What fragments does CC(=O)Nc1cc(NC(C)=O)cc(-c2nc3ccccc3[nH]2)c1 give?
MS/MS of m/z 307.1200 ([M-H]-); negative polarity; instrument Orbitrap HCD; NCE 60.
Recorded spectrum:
182.0714 857
206.0712 71
222.0904 31
223.0979 999
249.0772 75
265.1083 137
